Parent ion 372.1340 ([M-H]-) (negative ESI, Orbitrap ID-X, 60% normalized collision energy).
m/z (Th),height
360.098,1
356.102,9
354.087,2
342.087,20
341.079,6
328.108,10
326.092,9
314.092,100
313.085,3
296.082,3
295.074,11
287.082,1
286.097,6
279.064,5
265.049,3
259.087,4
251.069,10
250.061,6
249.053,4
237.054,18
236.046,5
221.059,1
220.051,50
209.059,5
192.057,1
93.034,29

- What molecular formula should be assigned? C22H19N3O3
- Superclass/class: Benzene and substituted derivatives / Diphenylethers
- What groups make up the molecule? methoxy; aniline nitrogen; benzene ring; pyrimidine
- What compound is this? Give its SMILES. COc1cc2ncnc(Nc3ccc(Oc4ccccc4)cc3)c2cc1OC
